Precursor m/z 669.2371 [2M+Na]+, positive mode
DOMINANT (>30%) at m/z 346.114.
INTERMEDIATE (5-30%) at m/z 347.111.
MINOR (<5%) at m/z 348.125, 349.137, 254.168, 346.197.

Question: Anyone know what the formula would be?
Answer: C16H16F3N3O
Question: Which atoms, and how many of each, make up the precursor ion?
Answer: C32H32F6N6NaO2+
Question: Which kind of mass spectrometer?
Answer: Bruker timsTOF Pro 2
Question: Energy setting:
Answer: stepped 20/40/60 eV
Question: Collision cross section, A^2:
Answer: 266.0
